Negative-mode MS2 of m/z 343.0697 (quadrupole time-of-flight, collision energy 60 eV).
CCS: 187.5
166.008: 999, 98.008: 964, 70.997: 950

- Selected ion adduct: [M-H]-
- Proposed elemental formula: C16H16N4OS2
- Best-matching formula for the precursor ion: C16H15N4OS2-
- Functional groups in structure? amide; benzene ring; thiazole
- 2D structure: Cc1ncsc1C(=O)Nc1nnc(C(C)(C)c2ccccc2)s1
